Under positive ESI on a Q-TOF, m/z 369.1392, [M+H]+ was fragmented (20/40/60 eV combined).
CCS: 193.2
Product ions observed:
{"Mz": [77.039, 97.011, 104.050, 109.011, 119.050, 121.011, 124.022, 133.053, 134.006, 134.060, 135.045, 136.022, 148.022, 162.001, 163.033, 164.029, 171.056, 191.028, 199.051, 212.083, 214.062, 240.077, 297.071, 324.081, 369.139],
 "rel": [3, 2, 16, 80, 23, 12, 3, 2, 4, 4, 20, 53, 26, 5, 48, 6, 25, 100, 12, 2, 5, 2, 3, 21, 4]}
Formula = C19H20N4O2S
Smiles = COc1ccc(-c2nc(C#N)c(NCC(c3cccs3)N(C)C)o2)cc1
